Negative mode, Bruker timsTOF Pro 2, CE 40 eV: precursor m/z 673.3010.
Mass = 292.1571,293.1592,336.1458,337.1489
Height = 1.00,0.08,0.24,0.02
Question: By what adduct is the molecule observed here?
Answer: [2M-H]-
Question: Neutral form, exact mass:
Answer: 337.1539
Question: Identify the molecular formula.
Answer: C18H19N5O2
Question: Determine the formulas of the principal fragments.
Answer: 336.1458 C18H18N5O2-; 292.1571 C17H18N5-
Question: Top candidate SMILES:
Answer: Cc1nn(C)c2nc(C=Cc3ccnn3CC3CC3)cc(C(=O)O)c12
